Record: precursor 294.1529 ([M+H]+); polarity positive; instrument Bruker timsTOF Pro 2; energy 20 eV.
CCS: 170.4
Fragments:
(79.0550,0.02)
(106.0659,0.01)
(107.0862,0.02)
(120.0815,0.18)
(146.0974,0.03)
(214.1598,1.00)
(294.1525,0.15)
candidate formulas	C13H24FNO3S (-1.6 ppm), C16H23NO2S (+2.3 ppm), C12H23NO7 (-6.2 ppm); 14 CHNOPSFCl formulas within 10 ppm
formula	C16H23NO2S
rdbe	6
groups	sulfone; aniline nitrogen; benzene ring
smiles	CS(=O)(=O)Cc1ccccc1NCC1CCC2CC2C1
